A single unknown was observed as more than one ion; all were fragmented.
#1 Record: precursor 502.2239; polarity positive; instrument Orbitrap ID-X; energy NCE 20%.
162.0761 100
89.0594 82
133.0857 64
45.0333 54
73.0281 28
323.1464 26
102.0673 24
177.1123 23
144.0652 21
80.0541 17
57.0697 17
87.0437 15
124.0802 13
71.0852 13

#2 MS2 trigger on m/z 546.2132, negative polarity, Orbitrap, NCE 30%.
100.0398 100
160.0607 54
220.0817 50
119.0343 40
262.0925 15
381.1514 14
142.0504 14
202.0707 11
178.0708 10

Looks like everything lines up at 501.2166 from 502.2239 as [M+H]+, 501.2150 from 546.2132 as [M+HCOO]- neutral.
- Molecular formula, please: C18H35N3O13
- Fragment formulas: from the [M+H]+ precursor, 162.0761 C6H12NO4+; 133.0857 C6H13O3+; 89.0594 C4H9O2+; 73.0281 C3H5O2+; 45.0333 C2H5O+
- Class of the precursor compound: Carbohydrates and carbohydrate conjugates
- Biosynthetic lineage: Carbohydrates > Polyols > Amino cyclitols
- Name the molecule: D-Glucosaminide
- Proposed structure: NC1C(OC2C(CO)OC(OC3C(CO)OC(O)C(N)C3O)C(N)C2O)OC(CO)C(O)C1O
